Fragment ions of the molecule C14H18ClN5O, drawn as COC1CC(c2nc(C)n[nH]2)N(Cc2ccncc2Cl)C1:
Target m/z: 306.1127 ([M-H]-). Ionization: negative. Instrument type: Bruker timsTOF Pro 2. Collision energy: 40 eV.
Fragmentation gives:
- strong (>30%): 95.0496 [C6H7O-]; 132.0559 [C7H6N3-]; 134.0716 [C7H8N3-]
- medium (5-30%): 96.0570 [C4H6N3-]; 108.0563 [C5H6N3-]; 136.0514 [C6H6N3O-]; 143.0610 [C9H7N2-]; 147.0672 [C7H7N4-]
CCS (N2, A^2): 173.0
